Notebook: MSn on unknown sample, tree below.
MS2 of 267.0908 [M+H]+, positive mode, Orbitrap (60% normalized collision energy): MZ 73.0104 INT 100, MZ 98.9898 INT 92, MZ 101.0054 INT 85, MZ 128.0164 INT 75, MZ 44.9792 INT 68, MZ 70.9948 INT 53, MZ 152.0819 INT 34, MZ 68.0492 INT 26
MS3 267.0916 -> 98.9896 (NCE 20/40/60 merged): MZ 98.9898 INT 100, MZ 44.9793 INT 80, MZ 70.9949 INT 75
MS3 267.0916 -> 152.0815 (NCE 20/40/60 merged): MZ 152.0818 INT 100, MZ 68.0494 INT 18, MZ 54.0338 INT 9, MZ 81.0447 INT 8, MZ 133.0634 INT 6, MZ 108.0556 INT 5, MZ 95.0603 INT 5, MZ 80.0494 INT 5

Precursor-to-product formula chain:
C11H15N4O2S+ -(C7H12N4O)-> C4H3OS+
C11H15N4O2S+ -(C4H5NOS)-> C7H10N3O+
Q: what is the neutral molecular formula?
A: C11H14N4O2S
Q: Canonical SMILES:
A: COc1nscc1CN(C)c1nccc(CO)n1
